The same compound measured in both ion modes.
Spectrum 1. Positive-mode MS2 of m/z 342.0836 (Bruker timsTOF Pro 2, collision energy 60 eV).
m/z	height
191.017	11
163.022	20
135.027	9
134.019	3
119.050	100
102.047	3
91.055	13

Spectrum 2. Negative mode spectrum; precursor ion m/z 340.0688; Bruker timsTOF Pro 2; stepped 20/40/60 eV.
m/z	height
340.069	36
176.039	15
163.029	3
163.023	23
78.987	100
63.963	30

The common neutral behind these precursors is 341.0763 from 342.0836 as [M+H]+; 341.0761 from 340.0688 as [M-H]-.
FORMULA	C15H19NO4S2
FRAGMENTS	from the [M-H]- precursor, 176.039 C6H10NO3S-; 163.029 C5H9NO3S-; 163.023 C9H7OS-; 78.987 CH3O2S-; 63.963 O2S-
SMILES	Cc1ccc(-c2ccc(C(=O)NCC(C)(C)S(C)(=O)=O)s2)o1
